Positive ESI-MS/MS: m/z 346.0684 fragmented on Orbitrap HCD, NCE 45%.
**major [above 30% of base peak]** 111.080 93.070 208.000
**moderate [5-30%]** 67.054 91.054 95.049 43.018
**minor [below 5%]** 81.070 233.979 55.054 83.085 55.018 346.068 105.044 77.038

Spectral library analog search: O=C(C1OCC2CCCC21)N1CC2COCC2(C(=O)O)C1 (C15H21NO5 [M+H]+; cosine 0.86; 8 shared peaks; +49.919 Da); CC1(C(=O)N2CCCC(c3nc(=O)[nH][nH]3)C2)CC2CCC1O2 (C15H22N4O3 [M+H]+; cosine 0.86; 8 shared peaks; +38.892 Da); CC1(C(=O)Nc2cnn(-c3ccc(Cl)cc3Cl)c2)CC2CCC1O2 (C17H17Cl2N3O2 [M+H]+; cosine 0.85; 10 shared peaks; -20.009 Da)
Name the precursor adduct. [M+H]+
Neutral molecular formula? C16H15N3O2S2
Which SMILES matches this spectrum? O=C(Nc1nc2ccc3scnc3c2s1)C1OCC2CCCC21
